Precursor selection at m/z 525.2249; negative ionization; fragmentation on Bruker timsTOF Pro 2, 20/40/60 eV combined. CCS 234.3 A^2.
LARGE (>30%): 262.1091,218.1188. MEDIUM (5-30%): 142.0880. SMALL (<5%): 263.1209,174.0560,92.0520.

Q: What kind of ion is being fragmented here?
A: [2M-H]-
Q: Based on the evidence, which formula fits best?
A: C14H17NO4
Q: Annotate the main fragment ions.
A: 262.1091 C14H16NO4-; 218.1188 C13H16NO2-; 142.0880 C7H12NO2-
Q: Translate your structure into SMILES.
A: COCC1(C(=O)Nc2cccc(C(=O)O)c2)CCC1
Q: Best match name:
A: 3-[1-(methoxymethyl)cyclobutaneamido]benzoic acid
